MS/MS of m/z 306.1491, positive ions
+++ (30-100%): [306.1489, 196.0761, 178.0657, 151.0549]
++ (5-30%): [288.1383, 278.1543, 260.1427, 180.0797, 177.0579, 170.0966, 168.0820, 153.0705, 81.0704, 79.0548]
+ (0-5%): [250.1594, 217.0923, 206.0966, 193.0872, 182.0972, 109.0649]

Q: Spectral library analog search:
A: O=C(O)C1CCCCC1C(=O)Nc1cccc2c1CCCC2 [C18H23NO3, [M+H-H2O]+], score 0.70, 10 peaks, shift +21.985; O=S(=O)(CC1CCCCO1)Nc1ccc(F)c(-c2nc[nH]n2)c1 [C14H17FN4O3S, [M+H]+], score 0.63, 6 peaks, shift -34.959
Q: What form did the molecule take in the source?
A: [M+H-H2O]+
Q: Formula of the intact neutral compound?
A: C20H21NO3
Q: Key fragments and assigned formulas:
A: 278.1543 C19H20NO+, 196.0761 C13H10NO+, 178.0657 C13H8N+, 177.0579 C13H7N+, 170.0966 C12H12N+, 151.0549 C12H7+, 81.0704 C6H9+, 79.0548 C6H7+
Q: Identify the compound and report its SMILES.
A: O=C(O)C1CCCCC1C(=O)Nc1ccccc1-c1ccccc1
Q: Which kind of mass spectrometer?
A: Bruker timsTOF Pro 2
Q: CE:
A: 20/40/60 eV combined
Q: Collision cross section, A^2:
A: 170.5
